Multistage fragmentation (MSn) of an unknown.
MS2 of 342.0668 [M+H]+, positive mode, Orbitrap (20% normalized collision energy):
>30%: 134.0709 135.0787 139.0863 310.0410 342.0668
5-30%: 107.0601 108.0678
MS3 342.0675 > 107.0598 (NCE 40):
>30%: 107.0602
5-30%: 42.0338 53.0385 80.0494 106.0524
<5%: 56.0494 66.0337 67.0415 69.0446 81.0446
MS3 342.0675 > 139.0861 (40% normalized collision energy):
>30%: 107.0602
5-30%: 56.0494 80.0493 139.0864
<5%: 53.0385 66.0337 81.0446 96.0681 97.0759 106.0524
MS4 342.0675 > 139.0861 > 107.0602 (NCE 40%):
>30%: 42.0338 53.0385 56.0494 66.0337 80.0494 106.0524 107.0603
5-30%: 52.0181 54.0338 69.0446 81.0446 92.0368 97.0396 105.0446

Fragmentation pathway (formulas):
C14H17ClN3O3S+ -(C8H10ClNO3S)-> C6H7N2+
C14H17ClN3O3S+ -(C7H6ClNO2S)-> C7H11N2O+ -(CH4O)-> C6H7N2+
From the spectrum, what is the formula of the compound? C14H16ClN3O3S
2D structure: n1(C)ccnc1C1(OC)CN(S(=O)(=O)c2cccc(Cl)c2)C1
